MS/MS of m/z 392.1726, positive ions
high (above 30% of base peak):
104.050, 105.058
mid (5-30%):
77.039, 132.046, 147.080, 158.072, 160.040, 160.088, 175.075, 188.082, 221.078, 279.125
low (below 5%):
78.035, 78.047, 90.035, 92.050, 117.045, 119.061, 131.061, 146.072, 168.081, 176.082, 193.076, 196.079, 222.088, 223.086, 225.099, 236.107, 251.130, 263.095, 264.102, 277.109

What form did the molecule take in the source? [M+H]+. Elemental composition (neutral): C21H21N5O3. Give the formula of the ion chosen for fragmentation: C21H22N5O3+. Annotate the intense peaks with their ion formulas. 279.125 C16H15N4O+; 188.082 C10H10N3O+; 160.088 C9H10N3+; 158.072 C9H8N3+; 132.046 C8H6NO+; 105.058 C7H7N+; 104.050 C7H6N+; 77.039 C6H5+. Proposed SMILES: Cn1cnc(-c2ccc(OCC(=O)Nc3cccc(C(=O)NC4CC4)c3)cc2)n1. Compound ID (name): N-cyclopropyl-3-{2-[4-(1-methyl-1H-1,2,4-triazol-3-yl)phenoxy]acetamido}benzamide. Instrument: Bruker timsTOF Pro 2. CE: 60 eV. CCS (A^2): 190.8.
